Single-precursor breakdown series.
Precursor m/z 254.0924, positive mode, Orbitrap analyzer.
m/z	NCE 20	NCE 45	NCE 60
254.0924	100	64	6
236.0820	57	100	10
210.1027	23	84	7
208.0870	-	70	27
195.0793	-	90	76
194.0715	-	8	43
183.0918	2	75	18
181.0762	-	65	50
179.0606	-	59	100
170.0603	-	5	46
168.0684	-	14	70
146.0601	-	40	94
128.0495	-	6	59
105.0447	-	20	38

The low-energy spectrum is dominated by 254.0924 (C14H12N3O2+), the high-energy spectrum by 179.0606 (C12H7N2+).
Ion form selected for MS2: [M+H]+. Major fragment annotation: 236.0820 C14H10N3O+; 210.1027 C13H12N3+; 208.0870 C13H10N3+; 194.0715 C12H8N3+; 179.0606 C12H7N2+. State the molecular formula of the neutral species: C14H11N3O2. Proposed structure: Cn1nc(C(=O)O)c2c(-c3ccccc3)ccnc21.
